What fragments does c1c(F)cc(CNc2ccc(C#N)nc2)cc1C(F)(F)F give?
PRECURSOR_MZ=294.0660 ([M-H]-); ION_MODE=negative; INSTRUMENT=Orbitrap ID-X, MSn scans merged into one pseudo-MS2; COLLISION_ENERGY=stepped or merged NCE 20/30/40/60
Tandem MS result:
73.008 10
92.996 15
103.030 33
116.996 7
118.041 4
123.005 2
143.011 41
163.017 48
274.060 3
294.066 100
